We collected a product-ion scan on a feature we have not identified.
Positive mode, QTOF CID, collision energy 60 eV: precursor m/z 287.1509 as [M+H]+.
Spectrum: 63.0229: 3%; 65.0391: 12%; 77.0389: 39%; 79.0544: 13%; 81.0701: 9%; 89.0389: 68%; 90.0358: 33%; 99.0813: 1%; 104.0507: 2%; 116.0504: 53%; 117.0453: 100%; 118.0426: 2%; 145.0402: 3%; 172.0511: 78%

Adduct [M+H]+ -> M = 287.1509 - 1.0073 = 286.1436 Da
A 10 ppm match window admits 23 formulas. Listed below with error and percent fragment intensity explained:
C8H18N10S -0.1 ppm, 80%
C15H18N4O2 +2.3 ppm, 100%
C8H15FN10O +7.7 ppm, 99%
Assigned: C15H18N4O2; ppm error +2.3; rings + double bonds 9.
How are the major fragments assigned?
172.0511 C9H6N3O+, loss of C6H13NO
81.0701 C6H9+, loss of C9H10N4O2
79.0544 C6H7+, loss of C9H12N4O2
77.0389 C6H5+, loss of C9H14N4O2; phenyl
65.0391 C5H5+, loss of C10H14N4O2
The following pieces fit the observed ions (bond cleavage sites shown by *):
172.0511 *C(=O)c1cnn(-c2ccccc2)n1
79.0544 *c1ccccc1
77.0389 *c1ccccc1
Compound: N-[1-(oxolan-2-yl)ethyl]-2-phenyl-2H-1,2,3-triazole-4-carboxamide. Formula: C15H18N4O2. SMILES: CC(NC(=O)c1cnn(-c2ccccc2)n1)C1CCCO1.
